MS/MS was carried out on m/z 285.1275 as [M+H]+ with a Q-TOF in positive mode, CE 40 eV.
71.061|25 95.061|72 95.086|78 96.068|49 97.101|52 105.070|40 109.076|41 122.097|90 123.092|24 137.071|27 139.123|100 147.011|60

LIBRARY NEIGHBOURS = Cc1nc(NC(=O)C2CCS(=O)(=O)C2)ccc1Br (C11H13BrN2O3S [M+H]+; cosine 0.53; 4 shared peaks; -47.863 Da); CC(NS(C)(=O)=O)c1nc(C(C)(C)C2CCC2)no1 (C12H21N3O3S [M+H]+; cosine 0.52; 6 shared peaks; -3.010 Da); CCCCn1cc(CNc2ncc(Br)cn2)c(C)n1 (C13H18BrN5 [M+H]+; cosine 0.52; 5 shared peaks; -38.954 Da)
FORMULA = C13H20N2O3S
PRECURSOR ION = C13H21N2O3S+
SMILES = CC1CCCC(c2noc(CS(=O)(=O)C3CC3)n2)C1
